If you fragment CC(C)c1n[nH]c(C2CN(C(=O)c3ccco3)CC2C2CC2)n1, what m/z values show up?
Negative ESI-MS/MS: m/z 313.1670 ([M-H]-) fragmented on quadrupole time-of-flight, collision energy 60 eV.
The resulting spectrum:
major	174.105 [C10H12N3-]
moderate	108.054; 120.057 [C6H6N3-]; 146.072 [C8H8N3-]; 158.071 [C9H8N3-]
minor	132.058 [C7H6N3-]
